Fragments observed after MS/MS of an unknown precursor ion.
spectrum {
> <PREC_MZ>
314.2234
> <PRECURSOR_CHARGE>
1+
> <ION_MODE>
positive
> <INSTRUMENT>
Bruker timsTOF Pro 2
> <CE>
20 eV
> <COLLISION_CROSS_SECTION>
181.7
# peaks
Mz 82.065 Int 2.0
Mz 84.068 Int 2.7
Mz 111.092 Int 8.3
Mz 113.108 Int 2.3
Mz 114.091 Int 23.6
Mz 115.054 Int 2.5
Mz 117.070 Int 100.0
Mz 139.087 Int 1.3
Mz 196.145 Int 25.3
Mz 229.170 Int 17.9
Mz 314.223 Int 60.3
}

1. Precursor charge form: [M+H]+
2. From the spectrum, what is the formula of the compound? C19H27N3O
3. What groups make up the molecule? amide, tertiary amine, benzene ring, piperazine
4. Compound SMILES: CC(C(=O)NC1CC1)N1CCN(CC=Cc2ccccc2)CC1
